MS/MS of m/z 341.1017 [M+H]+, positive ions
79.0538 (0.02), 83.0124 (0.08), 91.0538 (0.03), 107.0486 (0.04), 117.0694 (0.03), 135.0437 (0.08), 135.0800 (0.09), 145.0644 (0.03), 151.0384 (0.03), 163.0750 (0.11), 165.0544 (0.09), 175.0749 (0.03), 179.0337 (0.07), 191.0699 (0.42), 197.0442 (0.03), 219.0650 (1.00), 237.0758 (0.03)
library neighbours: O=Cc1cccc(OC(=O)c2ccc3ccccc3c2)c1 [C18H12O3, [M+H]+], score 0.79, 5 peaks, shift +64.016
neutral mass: 340.0947
candidate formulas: C11H17F5O6 (-0.3 ppm), C19H16O6 (-0.8 ppm), C9H20ClF3N4O2S (-1.0 ppm), C10H18FN4O6P (-1.1 ppm), C14H16F4O5 (+3.0 ppm); 47 CHNOPSFCl formulas within 5 ppm
formula: C19H16O6
precursor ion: C19H17O6+
name: Methylophiopogonone A
smiles: Cc1c(O)c(C)c2occ(Cc3ccc4c(c3)OCO4)c(=O)c2c1O
main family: Asparagaceae
instrument: Orbitrap ID-X
collision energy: 60% (normalized)
